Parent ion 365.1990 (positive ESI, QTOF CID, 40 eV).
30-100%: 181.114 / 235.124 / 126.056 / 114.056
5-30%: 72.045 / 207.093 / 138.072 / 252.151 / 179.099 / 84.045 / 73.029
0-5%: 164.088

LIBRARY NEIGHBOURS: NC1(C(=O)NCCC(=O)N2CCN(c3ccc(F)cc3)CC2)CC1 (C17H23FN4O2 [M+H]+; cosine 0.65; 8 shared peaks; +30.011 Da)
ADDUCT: [M+H]+
CANDIDATE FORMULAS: C18H25FN4O3 (+1.8 ppm), C15H30Cl2N6 (+2.3 ppm), C21H32OS2 (+6.2 ppm), C13H28N6O4S (+6.7 ppm); 47 CHNOPSFCl formulas within 10 ppm
FORMULA: C18H25FN4O3
PRECURSOR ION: C18H26FN4O3+
FRAGMENTS: 252.151 C13H19FN3O+, 235.124 C13H16FN2O+, 207.093 C11H12FN2O+, 181.114 C10H14FN2+, 179.099 C10H12FN2+, 138.072 C8H9FN+, 114.056 C5H8NO2+, 72.045 C3H6NO+
GROUPS: amide, aniline nitrogen, benzene ring, piperazine, aryl fluoride
SMILES: CC(=O)NCCC(=O)NCCC(=O)N1CCN(c2ccc(F)cc2)CC1
